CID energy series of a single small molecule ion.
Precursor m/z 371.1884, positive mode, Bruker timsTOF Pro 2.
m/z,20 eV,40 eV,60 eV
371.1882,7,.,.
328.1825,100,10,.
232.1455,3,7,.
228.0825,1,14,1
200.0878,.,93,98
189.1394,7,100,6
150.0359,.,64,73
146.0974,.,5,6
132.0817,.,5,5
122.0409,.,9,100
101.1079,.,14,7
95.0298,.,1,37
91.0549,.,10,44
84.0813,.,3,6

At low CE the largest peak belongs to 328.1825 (C19H23FN3O+); by high CE, 122.0409 (C7H5FN+) is largest.
{"adduct": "[M+H]+", "fragments": "328.1825 C19H23FN3O+; 228.0825 C14H11FNO+; 200.0878 C13H11FN+; 150.0359 C8H5FNO+; 122.0409 C7H5FN+; 101.1079 C5H13N2+; 95.0298 C6H4F+", "formula": "C20H23FN4O2", "smiles": "NC(=O)N1CCCN(C(C(=O)Nc2ccc(F)cc2)c2ccccc2)CC1"}
